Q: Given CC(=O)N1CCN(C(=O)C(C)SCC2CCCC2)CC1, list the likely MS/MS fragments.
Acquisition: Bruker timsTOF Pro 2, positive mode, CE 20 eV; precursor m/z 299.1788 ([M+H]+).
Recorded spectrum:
{299.179|0.457[C15H27N2O2S+] 257.169|0.100[C13H25N2OS+] 217.102|0.106[C9H17N2O2S+] 143.090|0.350[C8H15S+] 129.103|1.000[C6H13N2O+] 87.092|0.073[C4H11N2+] 81.071|0.071[C6H9+]}
